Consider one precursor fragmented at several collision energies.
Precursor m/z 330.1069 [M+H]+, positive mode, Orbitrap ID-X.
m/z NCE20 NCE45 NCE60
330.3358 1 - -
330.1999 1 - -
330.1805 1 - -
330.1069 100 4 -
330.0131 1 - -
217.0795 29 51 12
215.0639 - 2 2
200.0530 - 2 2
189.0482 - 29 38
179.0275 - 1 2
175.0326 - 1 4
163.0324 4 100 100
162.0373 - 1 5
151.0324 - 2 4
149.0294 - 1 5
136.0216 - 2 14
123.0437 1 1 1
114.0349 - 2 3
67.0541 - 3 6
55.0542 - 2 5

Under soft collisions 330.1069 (C17H17FN3OS+) leads; under hard collisions 163.0324 (C8H7N2S+) leads.
{"fragments": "217.0795 C12H13N2S+, 189.0482 C10H9N2S+, 163.0324 C8H7N2S+, 136.0216 C7H6NS+", "formula": "C17H16FN3OS", "smiles": "C1CN(c2nc3ccccc3s2)CC1COc1ccc(F)cn1"}
